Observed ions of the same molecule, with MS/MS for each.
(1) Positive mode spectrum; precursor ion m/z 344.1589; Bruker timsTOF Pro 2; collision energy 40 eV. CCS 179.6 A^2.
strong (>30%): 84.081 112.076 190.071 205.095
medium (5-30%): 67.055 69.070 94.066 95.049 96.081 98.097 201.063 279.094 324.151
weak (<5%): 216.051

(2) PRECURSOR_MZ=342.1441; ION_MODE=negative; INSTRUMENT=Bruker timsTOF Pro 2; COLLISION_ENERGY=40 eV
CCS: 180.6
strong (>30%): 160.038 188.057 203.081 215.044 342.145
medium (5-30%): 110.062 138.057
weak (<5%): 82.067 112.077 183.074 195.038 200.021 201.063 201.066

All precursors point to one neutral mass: 343.1516 from 344.1589 as [M+H]+, 343.1514 from 342.1441 as [M-H]-.
Formula	C16H20F3N3O2
Fragments	from the [M-H]- precursor, 215.044 C9H6F3N2O-; 203.081 C9H10F3N2-; 188.057 C8H7F3N2-; 160.038 C7H5F3N-; 138.057 C7H8NO2-
Smiles	CN(C)c1ccc(C(F)(F)F)cc1NC(=O)C1CCCCC(=O)N1
Name	N-[2-(dimethylamino)-5-(trifluoromethyl)phenyl]-7-oxoazepane-2-carboxamide
